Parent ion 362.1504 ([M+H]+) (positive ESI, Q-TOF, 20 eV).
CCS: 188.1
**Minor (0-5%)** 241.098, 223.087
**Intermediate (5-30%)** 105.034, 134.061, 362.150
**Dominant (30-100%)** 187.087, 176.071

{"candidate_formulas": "C21H19N3O3 (+1.3 ppm), C18H20FN3O4 (-1.8 ppm), C11H25F2N5O2S2 (+3.7 ppm), C13H26F2NO6P (-9.6 ppm); 81 CHNOPSFCl formulas within 10 ppm", "formula": "C21H19N3O3", "smiles": "O=C(CCNC(=O)c1ccccc1)Nc1cccnc1Oc1ccccc1", "name": "N-(2-phenoxypyridin-3-yl)-3-(phenylformamido)propanamide"}
